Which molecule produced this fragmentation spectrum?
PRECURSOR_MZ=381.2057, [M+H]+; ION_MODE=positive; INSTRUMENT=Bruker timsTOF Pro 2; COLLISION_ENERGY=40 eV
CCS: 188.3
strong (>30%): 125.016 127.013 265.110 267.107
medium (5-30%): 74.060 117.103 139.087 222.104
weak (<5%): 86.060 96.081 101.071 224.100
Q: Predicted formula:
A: C19H29ClN4O2
Q: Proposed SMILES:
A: CNC(=O)CCN(C)C(=O)NCC1CCN(Cc2ccccc2Cl)CC1
